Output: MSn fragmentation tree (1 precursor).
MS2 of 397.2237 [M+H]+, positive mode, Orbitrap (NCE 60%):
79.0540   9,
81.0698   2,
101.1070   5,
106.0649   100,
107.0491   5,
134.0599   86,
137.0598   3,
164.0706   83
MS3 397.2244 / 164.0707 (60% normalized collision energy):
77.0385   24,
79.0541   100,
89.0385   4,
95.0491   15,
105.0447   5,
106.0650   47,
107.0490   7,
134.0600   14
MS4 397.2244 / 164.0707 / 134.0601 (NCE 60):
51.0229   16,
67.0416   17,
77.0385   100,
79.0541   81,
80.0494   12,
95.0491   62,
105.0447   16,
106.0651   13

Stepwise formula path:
C22H29N4O3+, minus C13H19N3O gives C9H10NO2+, minus CH2O gives C8H8NO+
formula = C22H28N4O3
smiles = Cc1ccc(NC(=O)NCC(c2ccc3c(c2)OCO3)N2CCN(C)CC2)cc1
